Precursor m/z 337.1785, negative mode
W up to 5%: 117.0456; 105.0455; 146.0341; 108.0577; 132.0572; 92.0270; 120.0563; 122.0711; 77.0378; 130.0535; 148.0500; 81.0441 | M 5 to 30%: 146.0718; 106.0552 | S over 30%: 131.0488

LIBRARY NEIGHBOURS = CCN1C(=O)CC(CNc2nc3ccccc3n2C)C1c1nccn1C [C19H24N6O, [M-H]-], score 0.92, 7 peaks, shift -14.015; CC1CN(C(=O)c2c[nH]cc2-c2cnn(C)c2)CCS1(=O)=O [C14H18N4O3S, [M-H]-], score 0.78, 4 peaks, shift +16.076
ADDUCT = [M-H]-
NEUTRAL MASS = 338.1855
FORMULA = C18H22N6O
FRAGMENTS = 146.0718 C8H8N3-; 117.0456 C7H5N2-; 106.0552 C6H6N2-
SMILES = CN1C(=O)CC(CNc2nc3ccccc3n2C)C1c1nccn1C
INSTRUMENT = Bruker timsTOF Pro 2
COLLISION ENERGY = 60 eV
CCS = 192.1
